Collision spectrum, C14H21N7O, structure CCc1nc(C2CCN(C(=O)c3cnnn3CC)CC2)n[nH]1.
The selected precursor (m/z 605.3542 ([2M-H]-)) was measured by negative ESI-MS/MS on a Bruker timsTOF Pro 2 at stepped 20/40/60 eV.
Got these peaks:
(302.1728 999) C14H20N7O-;(179.1303 94) C9H15N4-;(177.1143 24) C9H13N4-;(150.1042 38) C8H12N3-
Ion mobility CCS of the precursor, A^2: 257.1
